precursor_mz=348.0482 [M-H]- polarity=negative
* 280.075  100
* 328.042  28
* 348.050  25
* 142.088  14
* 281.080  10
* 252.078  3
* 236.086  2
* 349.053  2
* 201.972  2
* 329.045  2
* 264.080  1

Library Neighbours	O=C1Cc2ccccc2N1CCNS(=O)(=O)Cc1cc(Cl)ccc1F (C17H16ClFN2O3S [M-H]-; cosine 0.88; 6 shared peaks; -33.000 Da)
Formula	C14H17ClFNO4S
Fragments	328.042 C14H15ClNO4S-, 142.088 C7H12NO2-
Smiles	O=C(O)CC1CCCN(S(=O)(=O)Cc2c(F)cccc2Cl)C1
Name	2-{1-[(2-chloro-6-fluorophenyl)methanesulfonyl]piperidin-3-yl}acetic acid
Instrument	Bruker timsTOF Pro 2
Collision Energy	20 eV
Ccs	171.1
